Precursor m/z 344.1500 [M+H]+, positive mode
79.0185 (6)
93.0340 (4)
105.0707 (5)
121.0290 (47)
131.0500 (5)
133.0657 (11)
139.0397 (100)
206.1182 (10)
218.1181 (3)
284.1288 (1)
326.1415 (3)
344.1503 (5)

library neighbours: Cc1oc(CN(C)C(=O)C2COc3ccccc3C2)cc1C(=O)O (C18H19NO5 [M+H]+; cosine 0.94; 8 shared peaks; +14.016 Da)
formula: C19H21NO5
smiles: Cc1oc(CN(C)C(=O)CC2CCOc3ccccc32)cc1C(=O)O
instrument: Bruker timsTOF Pro 2
collision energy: 20/40/60 eV combined
ccs: 256.0
